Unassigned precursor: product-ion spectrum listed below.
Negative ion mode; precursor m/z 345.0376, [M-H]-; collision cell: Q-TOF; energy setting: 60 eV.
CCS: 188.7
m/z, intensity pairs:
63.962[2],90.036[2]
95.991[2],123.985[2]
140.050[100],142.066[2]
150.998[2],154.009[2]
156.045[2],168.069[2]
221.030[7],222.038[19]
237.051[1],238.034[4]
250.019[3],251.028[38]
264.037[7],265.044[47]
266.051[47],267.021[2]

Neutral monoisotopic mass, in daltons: 346.0446. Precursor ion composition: C16H13N2O3S2-. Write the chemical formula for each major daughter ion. 266.051 C15H10N2OS-; 265.044 C15H9N2OS-; 251.028 C14H7N2OS-. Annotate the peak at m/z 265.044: C15H9N2OS-. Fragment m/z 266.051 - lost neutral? CH3O2S. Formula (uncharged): C16H14N2O3S2. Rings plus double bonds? 11. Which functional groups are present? sulfone, benzene ring, thiophene, pyrimidine. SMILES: CC(=Cc1ccc(S(C)(=O)=O)cc1)c1nc2sccc2c(=O)[nH]1.
